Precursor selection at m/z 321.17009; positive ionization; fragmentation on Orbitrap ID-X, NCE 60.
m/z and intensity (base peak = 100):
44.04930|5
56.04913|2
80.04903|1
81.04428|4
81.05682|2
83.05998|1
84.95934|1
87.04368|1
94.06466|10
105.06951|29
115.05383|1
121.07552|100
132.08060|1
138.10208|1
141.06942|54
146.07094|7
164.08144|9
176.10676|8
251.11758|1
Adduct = [M+H]+
Candidate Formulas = C11H24N6O3S (-0.8 ppm), C16H26F2O2S (+2.0 ppm), C15H25FO6 (-2.2 ppm), C19H20N4O (-2.8 ppm), C13H25ClN4O3 (+4.0 ppm); 16 CHNOPSFCl formulas within 5 ppm
Formula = C19H20N4O
Precursor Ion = C19H21N4O+
Smiles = O=C(NCc1cccc2ccccc12)NC1CCn2nccc2C1
